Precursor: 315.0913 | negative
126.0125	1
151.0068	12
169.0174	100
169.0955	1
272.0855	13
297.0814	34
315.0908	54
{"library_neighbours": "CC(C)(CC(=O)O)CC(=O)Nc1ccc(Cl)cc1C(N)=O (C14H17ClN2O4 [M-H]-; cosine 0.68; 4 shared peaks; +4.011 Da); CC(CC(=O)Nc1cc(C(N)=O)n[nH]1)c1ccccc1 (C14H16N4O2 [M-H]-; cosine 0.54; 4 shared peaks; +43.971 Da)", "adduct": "[M-H]-", "candidate_formulas": "C17H17ClN2O2 (+2.3 ppm), C15H22ClO3P (-2.9 ppm), C14H21Cl2F3 (+4.2 ppm), C10H19F3N4S2 (-5.5 ppm); 60 CHNOPSFCl formulas within 10 ppm", "formula": "C17H17ClN2O2", "precursor_ion": "C17H16ClN2O2-", "fragments": "297.0814 C17H14ClN2O-, 272.0855 C16H15ClNO-, 169.0174 C7H6ClN2O-, 151.0068 C7H4ClN2-", "smiles": "Cc1ccc(CCC(=O)Nc2ccc(Cl)cc2C(N)=O)cc1", "instrument": "Bruker timsTOF Pro 2", "collision_energy": "20 eV", "ccs": "177.9"}
